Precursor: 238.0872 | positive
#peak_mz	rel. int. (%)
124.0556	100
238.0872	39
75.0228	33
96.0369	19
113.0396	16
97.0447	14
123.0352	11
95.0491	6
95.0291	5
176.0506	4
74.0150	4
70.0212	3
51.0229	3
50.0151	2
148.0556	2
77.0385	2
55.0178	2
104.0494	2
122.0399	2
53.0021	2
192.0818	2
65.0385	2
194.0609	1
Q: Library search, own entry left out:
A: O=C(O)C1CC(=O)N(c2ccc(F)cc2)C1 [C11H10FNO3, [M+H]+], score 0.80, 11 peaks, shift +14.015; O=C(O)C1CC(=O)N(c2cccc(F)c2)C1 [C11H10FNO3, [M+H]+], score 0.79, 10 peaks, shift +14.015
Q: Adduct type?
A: [M+H]+
Q: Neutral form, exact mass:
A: 237.0801
Q: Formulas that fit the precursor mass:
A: C12H12FNO3 (-0.8 ppm), C8H11N7S (+1.1 ppm), C7H13ClFN5O (+2.8 ppm), C15H11NO2 (+4.0 ppm); 8 CHNOPSFCl formulas within 5 ppm
Q: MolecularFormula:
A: C12H12FNO3
Q: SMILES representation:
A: O=C(O)C1CCC(=O)N(c2cccc(F)c2)C1
Q: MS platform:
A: Orbitrap ID-X, MSn scans merged into one pseudo-MS2
Q: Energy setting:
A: NCE 20/30/40/60 merged
